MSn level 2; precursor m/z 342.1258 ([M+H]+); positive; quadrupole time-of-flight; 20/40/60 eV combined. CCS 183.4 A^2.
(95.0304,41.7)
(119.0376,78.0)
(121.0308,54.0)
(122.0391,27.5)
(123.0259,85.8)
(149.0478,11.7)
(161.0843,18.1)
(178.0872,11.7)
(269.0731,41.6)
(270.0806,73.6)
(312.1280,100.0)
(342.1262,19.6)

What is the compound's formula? C18H16FN3O3. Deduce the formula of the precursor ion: C18H17FN3O3+. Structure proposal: CC(C)Oc1ccc(-c2nonc2NC(=O)c2ccc(F)cc2)cc1.
